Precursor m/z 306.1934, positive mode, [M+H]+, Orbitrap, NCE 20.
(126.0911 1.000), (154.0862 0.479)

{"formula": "C15H23N5O2", "fragments": "154.0862 C8H12NO2+, 126.0911 C7H12NO+", "rdbe": "7", "groups": "amide, lactam", "smiles": "CCC(C(=O)N1CC(n2nc(C)nc2C)C1)N1CCCC1=O"}
